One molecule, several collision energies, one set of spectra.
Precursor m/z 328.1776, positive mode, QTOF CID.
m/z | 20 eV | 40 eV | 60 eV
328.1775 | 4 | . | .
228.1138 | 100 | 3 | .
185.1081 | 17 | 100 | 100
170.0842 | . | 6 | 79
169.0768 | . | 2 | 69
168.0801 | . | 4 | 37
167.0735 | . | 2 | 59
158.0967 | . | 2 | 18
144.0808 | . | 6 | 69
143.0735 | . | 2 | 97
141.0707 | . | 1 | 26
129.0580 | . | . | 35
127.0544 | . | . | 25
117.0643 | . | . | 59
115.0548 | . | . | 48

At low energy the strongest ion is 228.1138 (C13H14N3O+), but at high energy 185.1081 (C12H13N2+) outgrows it.
1. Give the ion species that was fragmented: [M+H]+
2. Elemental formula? C17H21N5O2
3. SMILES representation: Cc1cc(C)n(-c2ccccc2CNC(=O)N2CCNC(=O)C2)n1
